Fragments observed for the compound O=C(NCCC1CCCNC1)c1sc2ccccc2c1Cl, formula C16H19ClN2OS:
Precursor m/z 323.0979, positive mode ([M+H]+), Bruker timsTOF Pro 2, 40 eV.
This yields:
> 30 %: 194.9669 [C9H4ClOS+]
5–30 %: 166.9721 [C8H4ClS+],112.1128 [C7H14N+]
Ion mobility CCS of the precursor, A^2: 178.9
